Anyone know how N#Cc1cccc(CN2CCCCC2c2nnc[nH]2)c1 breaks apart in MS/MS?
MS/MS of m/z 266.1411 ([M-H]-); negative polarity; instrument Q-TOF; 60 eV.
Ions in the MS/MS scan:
81.032 18 C3H3N3-
93.020 16 C3HN4-
94.041 100 C4H4N3-
95.036 8 C3H3N4-
108.054 4
147.068 2
CCS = 186.5
